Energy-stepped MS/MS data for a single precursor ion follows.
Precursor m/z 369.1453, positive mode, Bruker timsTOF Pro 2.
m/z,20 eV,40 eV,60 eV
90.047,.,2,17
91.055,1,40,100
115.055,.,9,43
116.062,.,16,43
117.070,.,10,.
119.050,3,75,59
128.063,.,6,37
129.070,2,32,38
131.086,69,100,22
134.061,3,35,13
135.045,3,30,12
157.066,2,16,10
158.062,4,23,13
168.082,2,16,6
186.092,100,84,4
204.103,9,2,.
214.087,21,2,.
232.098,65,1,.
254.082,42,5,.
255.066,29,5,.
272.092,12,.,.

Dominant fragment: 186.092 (C12H12NO+) at low energy, 91.055 (C7H7+) at high energy.
What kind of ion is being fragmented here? [M+H]+
Which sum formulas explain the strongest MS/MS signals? 254.082 C15H12NO3+; 232.098 C13H14NO3+; 214.087 C13H12NO2+; 186.092 C12H12NO+; 168.082 C12H10N+; 158.062 C10H8NO+; 157.066 C11H9O+; 135.045 C8H7O2+
Which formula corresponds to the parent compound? C20H20N2O5
Substance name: 2-(1-{3-[(2-carbamoylphenoxy)methyl]phenyl}-N-cyclopropylformamido)acetic acid
Canonical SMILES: NC(=O)c1ccccc1OCc1cccc(C(=O)N(CC(=O)O)C2CC2)c1
